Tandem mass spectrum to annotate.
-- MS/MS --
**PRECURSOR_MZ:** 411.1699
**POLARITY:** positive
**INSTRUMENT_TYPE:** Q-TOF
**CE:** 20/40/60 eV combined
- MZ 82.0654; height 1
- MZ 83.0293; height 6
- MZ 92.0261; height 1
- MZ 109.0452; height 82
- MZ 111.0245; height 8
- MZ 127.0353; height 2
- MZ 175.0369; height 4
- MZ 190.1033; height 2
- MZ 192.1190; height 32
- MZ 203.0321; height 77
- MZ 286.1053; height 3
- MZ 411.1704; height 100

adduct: [M+H]+
formula: C21H22F4N2O2
smiles: O=C(NC1CCN(Cc2ccccc2F)CC1)c1ccc(OCC(F)(F)F)cc1
